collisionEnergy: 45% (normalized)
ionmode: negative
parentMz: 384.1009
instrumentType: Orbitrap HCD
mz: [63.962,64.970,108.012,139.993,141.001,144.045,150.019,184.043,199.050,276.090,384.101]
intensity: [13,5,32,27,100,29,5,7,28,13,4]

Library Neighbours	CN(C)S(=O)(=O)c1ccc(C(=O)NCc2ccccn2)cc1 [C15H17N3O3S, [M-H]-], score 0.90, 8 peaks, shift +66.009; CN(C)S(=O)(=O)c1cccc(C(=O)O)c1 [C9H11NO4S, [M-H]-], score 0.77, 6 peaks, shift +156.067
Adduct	[M-H]-
Formula	C19H19N3O4S
Fragments	276.090 C17H12N2O2-, 199.050 C11H7N2O2-, 184.043 C8H10NO2S-, 141.001 C6H5O2S-, 108.012 C2H6NO2S-, 64.970 HO2S-, 63.962 O2S-
Smiles	CN(C)S(=O)(=O)c1ccc(C(=O)NCc2ccnc(-c3ccco3)c2)cc1
